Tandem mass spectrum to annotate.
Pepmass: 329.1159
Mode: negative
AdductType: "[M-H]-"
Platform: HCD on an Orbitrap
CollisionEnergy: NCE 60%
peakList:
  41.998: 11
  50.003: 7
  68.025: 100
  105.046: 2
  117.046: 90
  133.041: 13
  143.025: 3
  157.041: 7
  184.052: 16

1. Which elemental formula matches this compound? C18H14N6O
2. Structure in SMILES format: O=C(Nc1ccc(-n2ccnc2)cc1)c1ccc(-n2cnnc2)cc1
